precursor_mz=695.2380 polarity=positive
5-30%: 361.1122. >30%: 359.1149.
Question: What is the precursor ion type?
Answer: [2M+Na]+
Question: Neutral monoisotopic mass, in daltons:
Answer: 336.1241
Question: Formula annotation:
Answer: C17H21ClN2O3
Question: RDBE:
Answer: 8
Question: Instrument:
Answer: Bruker timsTOF Pro 2
Question: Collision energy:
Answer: 40 eV
Question: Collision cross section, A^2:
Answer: 248.1
